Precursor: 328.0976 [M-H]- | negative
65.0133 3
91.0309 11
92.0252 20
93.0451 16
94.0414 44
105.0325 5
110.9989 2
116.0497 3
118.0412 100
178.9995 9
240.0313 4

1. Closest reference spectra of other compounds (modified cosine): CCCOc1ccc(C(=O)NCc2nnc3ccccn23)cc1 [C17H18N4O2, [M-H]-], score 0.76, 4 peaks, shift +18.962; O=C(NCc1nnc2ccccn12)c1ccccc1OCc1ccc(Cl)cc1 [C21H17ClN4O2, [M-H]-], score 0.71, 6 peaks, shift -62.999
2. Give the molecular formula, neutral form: C16H16ClN5O
3. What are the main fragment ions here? 118.0412 C6H4N3-
4. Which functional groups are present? amide; aniline nitrogen; benzene ring; imidazole; pyrimidine; aryl chloride
5. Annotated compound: 5-chloro-N-ethyl-2-[({imidazo[1,2-a]pyrimidin-2-yl}methyl)amino]benzamide
6. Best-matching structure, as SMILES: CCNC(=O)c1cc(Cl)ccc1NCc1cn2cccnc2n1
7. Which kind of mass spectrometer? Bruker timsTOF Pro 2
8. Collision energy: 60 eV
9. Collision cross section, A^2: 180.4
